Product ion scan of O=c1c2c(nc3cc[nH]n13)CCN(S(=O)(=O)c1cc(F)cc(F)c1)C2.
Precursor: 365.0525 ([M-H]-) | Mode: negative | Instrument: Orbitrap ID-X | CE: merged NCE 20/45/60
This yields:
113.020 (177, C6H3F2-), 131.037 (26), 132.045 (64), 132.056 (39, C7H6N3-), 160.051 (999, C8H6N3O-), 176.982 (186), 187.062 (57, C9H7N4O-), 365.051 (569, C15H11F2N4O3S-)
